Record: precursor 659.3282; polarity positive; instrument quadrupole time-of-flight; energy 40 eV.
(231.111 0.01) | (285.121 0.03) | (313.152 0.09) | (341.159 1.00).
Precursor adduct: [2M+Na]+. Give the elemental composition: C16H22N4O3. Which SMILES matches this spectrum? O=C(CC1CC1)NC1CC(C(=O)O)CC1n1cc(C2CC2)nn1. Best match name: (3S,4R)-3-(4-cyclopropyl-1H-1,2,3-triazol-1-yl)-4-(2-cyclopropylacetamido)cyclopentane-1-carboxylic acid.
